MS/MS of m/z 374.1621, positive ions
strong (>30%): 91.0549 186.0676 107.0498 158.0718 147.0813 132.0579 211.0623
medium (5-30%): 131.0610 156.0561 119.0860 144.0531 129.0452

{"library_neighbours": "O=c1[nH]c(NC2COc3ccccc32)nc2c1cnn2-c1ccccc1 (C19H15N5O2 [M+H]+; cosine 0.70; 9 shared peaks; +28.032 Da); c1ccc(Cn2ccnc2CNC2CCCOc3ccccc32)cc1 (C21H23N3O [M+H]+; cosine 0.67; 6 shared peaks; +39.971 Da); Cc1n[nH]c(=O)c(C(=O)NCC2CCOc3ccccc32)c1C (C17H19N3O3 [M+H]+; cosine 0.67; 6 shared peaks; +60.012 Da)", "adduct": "[M+H]+", "candidate_formulas": "C21H19N5O2 (+2.5 ppm), C15H27ClF3N3S (-4.8 ppm), C11H25F2N7OS2 (+4.9 ppm), C21H24FNO2S (+9.8 ppm); 74 CHNOPSFCl formulas within 10 ppm", "formula": "C21H19N5O2", "fragments": "211.0623 C11H7N4O+; 147.0813 C10H11O+; 119.0860 C9H11+; 107.0498 C7H7O+; 91.0549 C7H7+", "smiles": "O=c1[nH]c(NC2CCCOc3ccccc32)nc2c1cnn2-c1ccccc1", "name": "1-phenyl-6-[(2,3,4,5-tetrahydro-1-benzoxepin-5-yl)amino]-1H,4H,5H-pyrazolo[3,4-d]pyrimidin-4-one", "instrument": "Bruker timsTOF Pro 2", "collision_energy": "60 eV", "ccs": "192.7"}
